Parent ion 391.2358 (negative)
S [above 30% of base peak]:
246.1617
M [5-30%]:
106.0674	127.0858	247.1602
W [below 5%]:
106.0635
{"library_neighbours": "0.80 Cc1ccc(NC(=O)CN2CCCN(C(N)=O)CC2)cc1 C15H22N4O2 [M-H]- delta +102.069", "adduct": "[M+HCOO]-", "formula": "C19H30N4O2", "fragments": "246.1617 C14H20N3O-, 127.0858 C6H11N2O-, 106.0674 C7H8N-", "groups": "amide; urea; pyridine; piperidine", "smiles": "Cc1ccc(CCNC(=O)C2CCCN(C(=O)NCC(C)C)C2)cn1", "instrument": "Bruker timsTOF Pro 2", "collision_energy": "40 eV", "ccs": "198.8"}
